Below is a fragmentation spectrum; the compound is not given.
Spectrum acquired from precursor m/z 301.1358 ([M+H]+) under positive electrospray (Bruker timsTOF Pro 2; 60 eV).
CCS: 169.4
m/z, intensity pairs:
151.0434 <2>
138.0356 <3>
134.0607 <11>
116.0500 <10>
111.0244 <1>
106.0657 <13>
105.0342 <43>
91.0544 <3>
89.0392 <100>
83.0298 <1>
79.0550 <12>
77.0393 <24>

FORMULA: C17H17FN2O2
SMILES: CC1CN(C(=O)c2ccc(CN)cc2)c2ccc(F)cc2O1
